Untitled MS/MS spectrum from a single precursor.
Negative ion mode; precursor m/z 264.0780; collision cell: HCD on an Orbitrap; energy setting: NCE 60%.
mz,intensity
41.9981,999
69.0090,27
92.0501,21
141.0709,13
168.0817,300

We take [M-H]-, so the intact neutral weighs 264.0780 + 1.0073 = 265.0853 Da.
12 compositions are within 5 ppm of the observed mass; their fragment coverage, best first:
C15H11N3O2 +0.6 ppm, 100%
C7H15N5O4S +3.0 ppm, 100%
C12H12FN3O3 -3.7 ppm, 100%
Coverage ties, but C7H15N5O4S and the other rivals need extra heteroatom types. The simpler C15H11N3O2 is right (+0.6 ppm; RDBE 12).
Peak-by-peak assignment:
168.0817 C12H10N-, loss of C3N2O2
41.9981 CNO-, loss of C14H10N2O; cyanate
What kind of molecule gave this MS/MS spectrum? Biphenyls and derivatives
Answer: DHODH-IN-11; C15H11N3O2; N#CC(=NO)C(=O)Nc1ccc(-c2ccccc2)cc1
